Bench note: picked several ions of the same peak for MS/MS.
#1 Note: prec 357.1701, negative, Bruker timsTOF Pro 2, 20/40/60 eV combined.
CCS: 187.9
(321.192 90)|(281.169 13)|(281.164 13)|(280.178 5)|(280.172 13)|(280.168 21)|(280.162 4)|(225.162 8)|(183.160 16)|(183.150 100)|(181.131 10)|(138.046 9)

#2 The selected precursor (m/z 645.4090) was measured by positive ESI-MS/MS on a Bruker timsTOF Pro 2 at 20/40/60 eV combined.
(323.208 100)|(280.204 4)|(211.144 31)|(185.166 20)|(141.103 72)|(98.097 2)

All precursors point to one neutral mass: 322.2007 from 357.1701 as [M+Cl]-; 322.2009 from 645.4090 as [2M+H]+.
formula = C16H26N4O3
fragments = from the [2M+H]+ precursor, 323.208 C16H27N4O3+, 211.144 C11H19N2O2+, 185.166 C10H21N2O+, 141.103 C7H13N2O+
smiles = Cc1noc(C)c1NC(=O)N1CCCC(CNC(=O)C(C)C)C1
name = N-(3,5-dimethyl-1,2-oxazol-4-yl)-3-[(2-methylpropanamido)methyl]piperidine-1-carboxamide
